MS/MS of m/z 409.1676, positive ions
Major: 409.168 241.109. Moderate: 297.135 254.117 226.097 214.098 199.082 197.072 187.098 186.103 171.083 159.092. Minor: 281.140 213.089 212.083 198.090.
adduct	[M+H]+
candidate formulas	C22H21FN4O3 (+1.4 ppm), C13H31F2N4O2PS2 (+2.2 ppm), C13H24F4N4O6 (-7.0 ppm), C19H23ClF2N6 (-9.2 ppm), C21H26ClF5 (-9.8 ppm); 154 CHNOPSFCl formulas within 10 ppm
formula	C22H21FN4O3
fragments	297.135 C16H17N4O2+; 171.083 C9H12FO2+
smiles	Cc1cc(C)cc(-n2ncc3c(=O)n(CC(O)COc4ccccc4F)cnc32)c1
instrument	Bruker timsTOF Pro 2
collision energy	20/40/60 eV combined
ccs	195.6
